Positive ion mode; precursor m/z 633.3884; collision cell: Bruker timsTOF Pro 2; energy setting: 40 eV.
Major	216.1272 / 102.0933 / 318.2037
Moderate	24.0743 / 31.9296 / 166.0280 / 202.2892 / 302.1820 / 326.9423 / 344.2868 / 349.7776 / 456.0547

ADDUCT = [2M+H]+
FORMULA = C17H24N4O2
SMILES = CC(C)C(NC(=O)N1CCCC(O)C1)c1nc2ccccc2[nH]1
NAME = N-[1-(1H-1,3-benzodiazol-2-yl)-2-methylpropyl]-3-hydroxypiperidine-1-carboxamide
